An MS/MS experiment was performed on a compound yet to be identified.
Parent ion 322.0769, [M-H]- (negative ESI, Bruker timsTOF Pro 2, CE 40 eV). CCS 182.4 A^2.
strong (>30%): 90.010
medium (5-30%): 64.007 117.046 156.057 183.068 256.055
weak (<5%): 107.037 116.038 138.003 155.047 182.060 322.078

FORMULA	C16H13N5OS
SMILES	N#Cc1cnn(-c2ccc(C(=O)NCc3ccsc3)cc2)c1N
NAME	4-(5-amino-4-cyano-1H-pyrazol-1-yl)-N-[(thiophen-3-yl)methyl]benzamide
